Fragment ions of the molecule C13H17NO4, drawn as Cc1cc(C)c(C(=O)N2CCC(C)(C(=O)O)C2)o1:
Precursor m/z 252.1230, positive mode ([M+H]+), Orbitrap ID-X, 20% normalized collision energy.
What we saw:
strong: m/z 123.044 / 252.123
medium: m/z 206.118 / 84.081 / 112.076
weak: m/z 234.113
